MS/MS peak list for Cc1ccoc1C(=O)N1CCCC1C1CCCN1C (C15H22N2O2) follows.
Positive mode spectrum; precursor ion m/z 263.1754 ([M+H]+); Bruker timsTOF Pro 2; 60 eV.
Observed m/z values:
77.039 ... 0.057 = C6H5+
79.054 ... 0.036 = C6H7+
82.065 ... 0.032 = C5H8N+
84.081 ... 0.117 = C5H10N+
91.055 ... 0.044 = C7H7+
96.081 ... 0.032 = C6H10N+
109.029 ... 1.000 = C6H5O2+
110.097 ... 0.049 = C7H12N+
Ion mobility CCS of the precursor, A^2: 160.2
